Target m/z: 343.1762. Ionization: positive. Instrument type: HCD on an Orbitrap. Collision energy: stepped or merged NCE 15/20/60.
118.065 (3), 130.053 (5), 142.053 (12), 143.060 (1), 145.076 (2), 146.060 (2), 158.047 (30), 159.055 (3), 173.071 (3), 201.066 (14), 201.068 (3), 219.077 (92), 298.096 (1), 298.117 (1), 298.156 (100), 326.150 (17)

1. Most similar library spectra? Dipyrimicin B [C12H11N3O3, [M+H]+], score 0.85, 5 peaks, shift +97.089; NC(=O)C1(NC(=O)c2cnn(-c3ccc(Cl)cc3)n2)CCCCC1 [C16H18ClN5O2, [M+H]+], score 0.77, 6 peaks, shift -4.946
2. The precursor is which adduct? [M+H]+
3. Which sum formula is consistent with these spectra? C18H22N4O3
4. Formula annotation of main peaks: 326.150 C18H20N3O3+; 298.156 C17H20N3O2+; 158.047 C9H6N2O+
5. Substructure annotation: amide, methoxy, benzene ring, pyrazole
6. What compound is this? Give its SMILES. COc1ccc(-n2ccc(C(=O)NC3(C(N)=O)CCCCC3)n2)cc1
